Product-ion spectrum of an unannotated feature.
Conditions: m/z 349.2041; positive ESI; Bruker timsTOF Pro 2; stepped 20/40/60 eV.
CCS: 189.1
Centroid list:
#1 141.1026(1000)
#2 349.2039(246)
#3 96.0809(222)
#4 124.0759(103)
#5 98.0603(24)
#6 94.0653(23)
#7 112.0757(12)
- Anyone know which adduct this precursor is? [M+H]+
- Neutral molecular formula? C18H25FN4O2
- What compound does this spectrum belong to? 1-{1-[4-(4-fluorophenyl)piperazin-1-yl]-1-oxopropan-2-yl}pyrrolidine-3-carboxamide
- Assigned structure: CC(C(=O)N1CCN(c2ccc(F)cc2)CC1)N1CCC(C(N)=O)C1
